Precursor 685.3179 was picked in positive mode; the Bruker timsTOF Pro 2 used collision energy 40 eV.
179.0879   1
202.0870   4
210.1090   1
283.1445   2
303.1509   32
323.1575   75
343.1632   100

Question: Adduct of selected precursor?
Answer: [2M+H]+
Question: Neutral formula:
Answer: C17H21F3N2O2
Question: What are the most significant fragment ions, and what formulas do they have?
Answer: 343.1632 C17H22F3N2O2+
Question: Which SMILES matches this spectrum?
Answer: CC(C)(CNC(=O)C1CCC(=O)NC1)c1cccc(C(F)(F)F)c1
Question: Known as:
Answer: N-{2-methyl-2-[3-(trifluoromethyl)phenyl]propyl}-6-oxopiperidine-3-carboxamide
